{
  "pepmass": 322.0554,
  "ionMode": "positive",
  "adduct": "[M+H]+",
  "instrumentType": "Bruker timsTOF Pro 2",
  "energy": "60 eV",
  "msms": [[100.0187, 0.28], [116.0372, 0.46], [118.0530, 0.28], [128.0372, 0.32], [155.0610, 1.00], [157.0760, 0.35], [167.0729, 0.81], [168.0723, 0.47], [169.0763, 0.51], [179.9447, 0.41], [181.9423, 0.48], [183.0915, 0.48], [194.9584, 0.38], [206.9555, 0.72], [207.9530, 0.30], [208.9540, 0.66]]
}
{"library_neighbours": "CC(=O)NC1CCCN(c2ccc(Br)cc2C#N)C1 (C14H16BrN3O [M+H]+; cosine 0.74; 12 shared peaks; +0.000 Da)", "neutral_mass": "321.0477", "formula": "C14H16BrN3O", "smiles": "CNC(=O)C1CCCC1Nc1ccc(Br)cc1C#N"}
